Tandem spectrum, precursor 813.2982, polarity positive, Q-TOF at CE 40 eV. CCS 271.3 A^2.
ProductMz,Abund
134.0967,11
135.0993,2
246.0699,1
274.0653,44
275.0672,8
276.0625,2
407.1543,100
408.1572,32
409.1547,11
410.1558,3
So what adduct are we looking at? [2M+H]+. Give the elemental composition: C22H22N4O2S. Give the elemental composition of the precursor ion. C44H45N8O4S2+. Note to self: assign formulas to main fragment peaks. 134.0967 C9H12N+. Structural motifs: amide, lactam, benzene ring. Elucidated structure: O=C(Nc1nnc(Cc2ccccc2)s1)C1CC(=O)N(CCc2ccccc2)C1.
